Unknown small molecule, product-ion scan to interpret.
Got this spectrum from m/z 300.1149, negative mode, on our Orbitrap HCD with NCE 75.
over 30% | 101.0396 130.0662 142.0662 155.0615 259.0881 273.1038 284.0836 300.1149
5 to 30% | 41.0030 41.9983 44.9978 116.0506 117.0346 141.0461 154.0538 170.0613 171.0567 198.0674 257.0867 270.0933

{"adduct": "[M-H]-", "neutral_mass": "301.1215", "diagnostic_ions": "41.9983 = cyanate", "formula": "C19H15N3O", "smiles": "Cc1[nH]n2c(=O)cc(-c3ccccc3)nc2c1-c1ccccc1"}
